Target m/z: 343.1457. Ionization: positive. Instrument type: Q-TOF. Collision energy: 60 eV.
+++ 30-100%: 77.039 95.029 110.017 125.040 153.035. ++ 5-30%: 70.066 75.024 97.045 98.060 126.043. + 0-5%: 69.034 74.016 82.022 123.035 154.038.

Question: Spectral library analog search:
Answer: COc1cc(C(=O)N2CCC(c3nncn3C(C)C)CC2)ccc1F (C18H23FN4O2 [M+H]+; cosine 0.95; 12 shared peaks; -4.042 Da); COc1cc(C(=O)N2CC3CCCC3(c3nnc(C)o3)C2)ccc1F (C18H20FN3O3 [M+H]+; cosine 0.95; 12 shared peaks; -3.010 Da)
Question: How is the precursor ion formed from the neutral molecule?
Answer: [M+H]+
Question: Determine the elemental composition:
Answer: C19H19FN2O3
Question: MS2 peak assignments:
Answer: 153.035 C8H6FO2+, 125.040 C7H6FO+, 95.029 C6H4F+
Question: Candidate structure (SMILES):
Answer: COc1cc(C(=O)Nc2ccc(CN3CCCC3=O)cc2)ccc1F
